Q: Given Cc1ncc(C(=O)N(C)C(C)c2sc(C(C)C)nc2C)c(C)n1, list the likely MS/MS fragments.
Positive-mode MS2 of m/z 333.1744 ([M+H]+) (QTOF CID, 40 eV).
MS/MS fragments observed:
Minor, below 5%:
100.022 [C4H6NS+] / 153.062 [C8H11NS+] / 154.069 [C8H12NS+]
Moderate, 5-30%:
94.030 / 107.061 [C6H7N2+] / 126.038 [C6H8NS+] / 144.065 / 166.098 [C8H12N3O+]
Major, above 30% of base peak:
127.046 [C6H9NS+] / 135.056 [C7H7N2O+] / 142.070 [C7H12NS+] / 168.085 [C9H14NS+]
